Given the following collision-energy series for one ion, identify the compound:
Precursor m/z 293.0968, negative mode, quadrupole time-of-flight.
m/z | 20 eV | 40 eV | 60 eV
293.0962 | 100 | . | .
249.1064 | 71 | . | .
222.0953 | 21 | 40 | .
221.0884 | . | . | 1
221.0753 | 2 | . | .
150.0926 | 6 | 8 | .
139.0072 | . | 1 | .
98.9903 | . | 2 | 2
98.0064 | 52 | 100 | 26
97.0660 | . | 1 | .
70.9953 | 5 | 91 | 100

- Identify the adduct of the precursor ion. [M-H]-
- Annotate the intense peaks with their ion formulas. 249.1064 C13H17N2OS-; 222.0953 C12H16NOS-; 98.0064 C4H4NS-
- Formula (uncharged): C14H18N2O3S
- Top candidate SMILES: C1CCC2CC(C(=O)O)N(C(=O)c3scnc3C)C2C1
